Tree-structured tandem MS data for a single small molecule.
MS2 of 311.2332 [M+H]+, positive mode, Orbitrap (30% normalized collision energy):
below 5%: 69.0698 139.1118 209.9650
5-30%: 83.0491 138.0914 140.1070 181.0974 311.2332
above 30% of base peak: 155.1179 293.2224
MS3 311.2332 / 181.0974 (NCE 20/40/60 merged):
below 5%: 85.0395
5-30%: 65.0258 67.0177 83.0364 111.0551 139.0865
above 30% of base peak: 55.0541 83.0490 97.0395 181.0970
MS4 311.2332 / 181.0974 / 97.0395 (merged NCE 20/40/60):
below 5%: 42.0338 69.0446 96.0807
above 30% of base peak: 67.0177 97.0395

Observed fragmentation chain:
C17H31N2O3+, minus C8H18O gives C9H13N2O2+, minus C5H8O gives C4H5N2O+
- What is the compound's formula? C17H30N2O3
- Compound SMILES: N(NC(=O)CCC(O)CCCCC)C1=CC(=O)CC(C)(C)C1
